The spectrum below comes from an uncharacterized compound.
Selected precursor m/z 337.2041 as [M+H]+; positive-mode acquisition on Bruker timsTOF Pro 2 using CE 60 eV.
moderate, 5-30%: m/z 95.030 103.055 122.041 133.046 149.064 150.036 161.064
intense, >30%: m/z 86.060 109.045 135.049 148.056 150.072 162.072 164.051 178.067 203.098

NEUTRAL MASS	336.1962
PRECURSOR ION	C17H26FN4O2+
DIAGNOSTIC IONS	109.045 = fluorobenzyl
FORMULA	C17H25FN4O2
RDBE	7
GROUPS	amide, tertiary amine, aniline nitrogen, benzene ring, piperazine, aryl fluoride
SMILES	CC(C)N(CC(N)=O)C(=O)c1cc(F)ccc1N1CCN(C)CC1
NAME	2-{1-[5-fluoro-2-(4-methylpiperazin-1-yl)phenyl]-N-(propan-2-yl)formamido}acetamide
